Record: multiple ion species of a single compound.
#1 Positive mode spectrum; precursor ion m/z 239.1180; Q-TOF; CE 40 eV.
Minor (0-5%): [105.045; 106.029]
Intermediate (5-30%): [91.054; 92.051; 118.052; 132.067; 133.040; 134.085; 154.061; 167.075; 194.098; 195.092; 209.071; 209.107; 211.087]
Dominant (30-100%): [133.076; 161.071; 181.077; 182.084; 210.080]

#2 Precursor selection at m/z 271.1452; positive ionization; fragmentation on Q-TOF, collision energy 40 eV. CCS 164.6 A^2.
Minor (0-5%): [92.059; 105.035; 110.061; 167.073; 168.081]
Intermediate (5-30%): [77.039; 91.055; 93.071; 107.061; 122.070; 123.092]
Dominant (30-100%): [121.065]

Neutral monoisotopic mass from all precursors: 270.1369 from 239.1180 as [M+H-CH3OH]+, 270.1379 from 271.1452 as [M+H]+.
Question: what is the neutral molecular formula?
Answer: C16H18N2O2
Question: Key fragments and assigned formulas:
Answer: from the [M+H-CH3OH]+ precursor, 210.080 C13H10N2O+; 182.084 C12H10N2+; 181.077 C12H9N2+; 161.071 C9H9N2O+; 133.076 C8H9N2+
Question: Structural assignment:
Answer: CCN(C(=O)C(OC)c1ccccc1)c1cccnc1
